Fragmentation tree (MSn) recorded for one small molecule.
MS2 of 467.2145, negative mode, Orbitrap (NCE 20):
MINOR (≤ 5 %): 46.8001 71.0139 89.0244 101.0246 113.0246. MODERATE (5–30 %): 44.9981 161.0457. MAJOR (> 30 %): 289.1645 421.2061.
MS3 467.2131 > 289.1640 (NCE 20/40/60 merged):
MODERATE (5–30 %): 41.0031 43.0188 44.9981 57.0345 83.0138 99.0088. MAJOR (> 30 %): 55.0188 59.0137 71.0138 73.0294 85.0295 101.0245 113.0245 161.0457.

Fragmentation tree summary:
C20H35O12- -(C6H10O6)-> C14H25O6-
adduct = [M+HCOO]-
formula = C19H34O10
class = Fatty Acyls / Fatty acyl glycosides
np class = Fatty acids / Fatty acyl glycosides
name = 1-Octen-3-yl primeveroside
smiles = C(CCCC)C(C=C)OC1OC(COC2OCC(O)C(O)C2O)C(O)C(O)C1O
reported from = Sedum sarmentosum, Trifolium subterraneum, Trifolium resupinatum and others
